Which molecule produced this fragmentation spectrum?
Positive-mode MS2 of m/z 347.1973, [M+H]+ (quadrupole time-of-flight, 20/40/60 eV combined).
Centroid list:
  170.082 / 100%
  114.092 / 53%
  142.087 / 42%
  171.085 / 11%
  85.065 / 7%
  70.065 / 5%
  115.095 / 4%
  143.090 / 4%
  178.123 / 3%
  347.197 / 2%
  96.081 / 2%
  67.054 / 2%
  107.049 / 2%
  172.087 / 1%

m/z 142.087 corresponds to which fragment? C7H12NO2+
If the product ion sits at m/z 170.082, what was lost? C11H15NO
What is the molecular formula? C19H26N2O4
Double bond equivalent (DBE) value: 8
Please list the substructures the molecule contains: amide; lactam; alcohol; benzene ring
Write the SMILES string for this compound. O=C1C(O)CCCCN1CC(=O)N1Cc2ccccc2OC(C)(C)C1
